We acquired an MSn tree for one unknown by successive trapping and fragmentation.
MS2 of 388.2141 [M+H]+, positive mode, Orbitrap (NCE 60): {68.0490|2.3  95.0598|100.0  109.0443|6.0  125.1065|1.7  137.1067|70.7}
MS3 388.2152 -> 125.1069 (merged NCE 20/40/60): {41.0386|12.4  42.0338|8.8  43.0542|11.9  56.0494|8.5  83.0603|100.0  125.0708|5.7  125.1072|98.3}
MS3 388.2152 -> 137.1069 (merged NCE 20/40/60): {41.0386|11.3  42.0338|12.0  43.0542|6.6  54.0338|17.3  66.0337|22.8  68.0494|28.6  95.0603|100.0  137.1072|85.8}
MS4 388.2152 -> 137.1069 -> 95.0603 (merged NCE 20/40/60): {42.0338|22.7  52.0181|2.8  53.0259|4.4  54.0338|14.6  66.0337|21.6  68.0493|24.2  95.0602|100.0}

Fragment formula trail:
C20H27FN5O2+ -(C13H14FN3O2)-> C7H13N2+
C20H27FN5O2+ -(C12H14FN3O2)-> C8H13N2+ -(C3H6)-> C5H7N2+
Top-ranked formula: C20H26FN5O2
Name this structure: 2-{3-[(4-FLUOROPHENYL)METHYL]-2-OXOIMIDAZOLIDIN-1-YL}-N-[(3-METHYL-1-PROPYL-1H-PYRAZOL-4-YL)METHYL]ACETAMIDE
SMILES: c1c(CNC(=O)CN2CCN(Cc3ccc(F)cc3)C2=O)c(C)nn1CCC
